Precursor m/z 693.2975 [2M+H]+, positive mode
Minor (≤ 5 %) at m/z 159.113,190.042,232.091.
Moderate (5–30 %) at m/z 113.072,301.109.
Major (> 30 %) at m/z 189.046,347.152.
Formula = C17H19FN4O3
Precursor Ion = C34H39F2N8O6+
Fragments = 347.152 C17H20FN4O3+; 159.113 C7H15N2O2+; 113.072 C5H9N2O+
Smiles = c1cc(F)ccc1-c1cc(C(=O)N2CCN(C(=O)OCC)CC2)n[nH]1
Instrument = Bruker timsTOF Pro 2
Collision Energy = 20/40/60 eV combined
Ccs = 273.0
